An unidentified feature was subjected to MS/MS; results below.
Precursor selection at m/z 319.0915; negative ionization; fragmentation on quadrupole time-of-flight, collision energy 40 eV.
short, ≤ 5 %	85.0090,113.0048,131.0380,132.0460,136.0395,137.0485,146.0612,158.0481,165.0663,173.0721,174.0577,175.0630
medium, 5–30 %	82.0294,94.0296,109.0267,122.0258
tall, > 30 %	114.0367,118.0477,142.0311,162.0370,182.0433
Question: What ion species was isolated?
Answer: [M-H]-
Question: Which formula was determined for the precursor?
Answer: C13H14F3N2O4-
Question: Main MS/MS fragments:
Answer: 182.0433 C6H7F3NO2-, 162.0370 C6H6F2NO2-, 142.0311 C6H5FNO2-, 118.0477 C5H6F2N-, 109.0267 C4H4F3-, 94.0296 C5H4NO-, 82.0294 C4H4NO-
Question: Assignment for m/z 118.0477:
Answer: C5H6F2N-
Question: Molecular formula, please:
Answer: C13H15F3N2O4
Question: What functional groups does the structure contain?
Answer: carboxylic acid; amide; pyrrolidine; trifluoromethyl
Question: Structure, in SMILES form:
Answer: OC(=O)C1CN(C(=O)Cc2c(C)noc2C)CC1C(F)(F)F
Question: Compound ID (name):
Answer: (3S,4S)-1-[2-(3,5-dimethyl-1,2-oxazol-4-yl)acetyl]-4-(trifluoromethyl)pyrrolidine-3-carboxylic acid
